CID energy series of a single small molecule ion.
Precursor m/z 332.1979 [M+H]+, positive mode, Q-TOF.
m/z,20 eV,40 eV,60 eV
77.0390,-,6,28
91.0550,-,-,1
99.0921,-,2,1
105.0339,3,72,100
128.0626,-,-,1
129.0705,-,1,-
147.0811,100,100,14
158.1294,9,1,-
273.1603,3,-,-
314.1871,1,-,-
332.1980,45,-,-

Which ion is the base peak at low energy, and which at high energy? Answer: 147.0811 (C10H11O+) and 105.0339 (C7H5O+), respectively.
Question: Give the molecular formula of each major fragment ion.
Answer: 147.0811 C10H11O+, 105.0339 C7H5O+, 77.0390 C6H5+
Question: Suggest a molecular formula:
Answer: C18H25N3O3
Question: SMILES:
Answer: CNC(=O)CN1CCN(C(=O)C2(c3ccccc3)CCCO2)CC1
